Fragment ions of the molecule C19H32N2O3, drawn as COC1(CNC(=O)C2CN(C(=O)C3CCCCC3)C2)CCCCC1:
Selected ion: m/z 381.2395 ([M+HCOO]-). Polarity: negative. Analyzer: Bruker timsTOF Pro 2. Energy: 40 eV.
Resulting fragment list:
>30%: 164.107, 335.234 | 5-30%: 126.092, 166.124, 303.208 | <5%: 225.164
Collision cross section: 203.3
